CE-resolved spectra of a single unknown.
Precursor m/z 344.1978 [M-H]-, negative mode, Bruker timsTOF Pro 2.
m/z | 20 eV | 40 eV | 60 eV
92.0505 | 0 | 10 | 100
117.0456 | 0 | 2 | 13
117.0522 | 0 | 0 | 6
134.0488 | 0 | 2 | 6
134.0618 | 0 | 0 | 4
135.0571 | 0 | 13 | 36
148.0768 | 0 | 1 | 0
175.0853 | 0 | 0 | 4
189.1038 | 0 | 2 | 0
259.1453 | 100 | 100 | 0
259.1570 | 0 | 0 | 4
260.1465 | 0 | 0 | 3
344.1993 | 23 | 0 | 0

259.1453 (C15H19N2O2-) rules the low-energy spectrum, and 92.0505 (C6H6N-) rules the high-energy one.
1. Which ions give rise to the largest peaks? 259.1453 C15H19N2O2-, 135.0571 C7H7N2O-, 117.0456 C7H5N2-, 92.0505 C6H6N-
2. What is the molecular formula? C19H27N3O3
3. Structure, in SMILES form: CC(C)NC(=O)Nc1cccc(C(=O)NC2(C)CCOC2C2CC2)c1
